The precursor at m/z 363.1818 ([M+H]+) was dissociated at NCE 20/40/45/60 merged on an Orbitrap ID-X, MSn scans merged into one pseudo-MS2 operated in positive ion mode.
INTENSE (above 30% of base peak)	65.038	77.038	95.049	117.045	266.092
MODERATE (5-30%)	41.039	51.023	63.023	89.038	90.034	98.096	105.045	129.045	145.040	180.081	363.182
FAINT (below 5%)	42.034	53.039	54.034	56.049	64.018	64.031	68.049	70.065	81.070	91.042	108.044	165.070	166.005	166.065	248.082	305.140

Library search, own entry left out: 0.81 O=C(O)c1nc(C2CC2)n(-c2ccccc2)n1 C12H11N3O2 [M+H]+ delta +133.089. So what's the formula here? C21H22N4O2. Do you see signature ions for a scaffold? 77.038 = phenyl. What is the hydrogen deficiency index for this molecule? 13. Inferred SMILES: CC1CN(C(=O)c2nc(-c3ccccc3)n(-c3ccccc3)n2)CC(C)O1.
